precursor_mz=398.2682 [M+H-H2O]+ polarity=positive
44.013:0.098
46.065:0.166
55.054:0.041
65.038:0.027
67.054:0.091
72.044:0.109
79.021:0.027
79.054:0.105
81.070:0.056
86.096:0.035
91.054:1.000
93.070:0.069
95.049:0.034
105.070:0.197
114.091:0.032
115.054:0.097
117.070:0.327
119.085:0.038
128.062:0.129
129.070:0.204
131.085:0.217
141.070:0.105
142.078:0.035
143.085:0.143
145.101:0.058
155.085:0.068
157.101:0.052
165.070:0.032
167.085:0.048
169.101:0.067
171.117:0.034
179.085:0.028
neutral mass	415.2723
candidate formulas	C19H38N5O3P (+0.6 ppm), C23H39F2NOS (-1.3 ppm), C25H37NO4 (-1.9 ppm), C21H33N7O2 (+4.6 ppm), C18H34F5N5 (-4.7 ppm); 18 CHNOPSFCl formulas within 5 ppm
formula	C25H37NO4
fragments	143.085 C11H11+; 131.085 C10H11+; 129.070 C10H9+; 128.062 C10H8+; 117.070 C9H9+; 105.070 C8H9+; 91.054 C7H7+; 46.065 C2H8N+
diagnostic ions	91.054 = benzyl/tropylium
smiles	CCNC(=O)CCCC=CCC1C(O)CC(O)C1C=CC(O)CCc1ccccc1
name	Bimatoprost
instrument	Orbitrap ID-X
collision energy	60% (normalized)
